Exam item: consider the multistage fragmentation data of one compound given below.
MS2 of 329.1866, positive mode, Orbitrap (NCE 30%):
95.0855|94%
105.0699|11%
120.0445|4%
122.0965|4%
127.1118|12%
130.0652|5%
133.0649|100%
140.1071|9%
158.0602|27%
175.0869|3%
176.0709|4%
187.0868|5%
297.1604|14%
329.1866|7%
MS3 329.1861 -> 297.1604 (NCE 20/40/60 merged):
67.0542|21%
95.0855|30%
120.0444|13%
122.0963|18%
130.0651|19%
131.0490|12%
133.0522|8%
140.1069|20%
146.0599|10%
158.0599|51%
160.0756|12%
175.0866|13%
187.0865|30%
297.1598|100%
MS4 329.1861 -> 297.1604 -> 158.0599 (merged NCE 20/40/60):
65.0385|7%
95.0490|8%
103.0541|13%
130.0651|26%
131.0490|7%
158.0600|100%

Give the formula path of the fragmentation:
C19H25N2O3+ -(CH4O)-> C18H21N2O2+ -(C8H13NO)-> C10H8NO+
{"adduct": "[M+H]+", "formula": "C19H24N2O3", "smiles": "COCCC1(c2nc(C3CCOc4ccccc43)no2)CCCC1"}
